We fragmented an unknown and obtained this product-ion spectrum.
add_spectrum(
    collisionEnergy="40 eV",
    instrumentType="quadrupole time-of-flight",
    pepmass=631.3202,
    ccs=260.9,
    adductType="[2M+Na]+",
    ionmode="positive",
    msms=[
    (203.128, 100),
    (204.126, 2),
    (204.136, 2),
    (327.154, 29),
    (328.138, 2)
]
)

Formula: C14H20N6O2
Smiles: CCN1CCN(C(=O)Nc2cc(C)on2)CC1c1ncc[nH]1
